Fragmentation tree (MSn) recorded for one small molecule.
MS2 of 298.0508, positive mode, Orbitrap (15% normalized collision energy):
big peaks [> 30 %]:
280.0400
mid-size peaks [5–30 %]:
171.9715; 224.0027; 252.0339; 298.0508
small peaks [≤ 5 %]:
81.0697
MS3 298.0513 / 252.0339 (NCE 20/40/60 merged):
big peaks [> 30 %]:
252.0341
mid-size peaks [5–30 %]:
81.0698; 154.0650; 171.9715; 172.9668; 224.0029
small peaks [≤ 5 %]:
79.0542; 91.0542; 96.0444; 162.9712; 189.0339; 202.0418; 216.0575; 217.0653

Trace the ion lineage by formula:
C13H14Cl2N3O+, minus H2N2O gives C13H12Cl2N+
adduct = [M+H]+
formula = C13H13Cl2N3O
smiles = OC1(Cc2cn(-c3ccc(Cl)c(Cl)c3)nn2)CCC1
